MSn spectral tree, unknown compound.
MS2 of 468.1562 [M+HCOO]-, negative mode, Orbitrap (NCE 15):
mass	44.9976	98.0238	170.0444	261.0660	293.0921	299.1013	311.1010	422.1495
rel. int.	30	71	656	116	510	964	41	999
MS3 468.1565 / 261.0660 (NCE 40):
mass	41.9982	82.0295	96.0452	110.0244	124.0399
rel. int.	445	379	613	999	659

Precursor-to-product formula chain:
C24H23FN3O6-, minus C8H14FNO4 gives C16H9N2O2-
Question: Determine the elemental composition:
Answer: C23H22FN3O4
Question: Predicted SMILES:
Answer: COC(=O)C(Cc1c[nH]c2ccccc12)NC(=O)C1CC(=O)N(c2ccccc2F)C1
Question: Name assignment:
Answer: EiM08-09419
